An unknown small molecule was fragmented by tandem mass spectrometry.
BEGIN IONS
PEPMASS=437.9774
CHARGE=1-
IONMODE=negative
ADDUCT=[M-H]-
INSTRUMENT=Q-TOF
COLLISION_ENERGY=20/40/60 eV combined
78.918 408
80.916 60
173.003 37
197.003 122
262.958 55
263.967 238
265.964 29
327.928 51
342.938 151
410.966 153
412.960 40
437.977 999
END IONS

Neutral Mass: 438.9838
Precursor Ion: C16H13BrN3O5S-
Formula: C16H14BrN3O5S
Smiles: Cc1noc(NS(=O)(=O)c2ccc(NC(=O)c3ccc(Br)o3)cc2)c1C
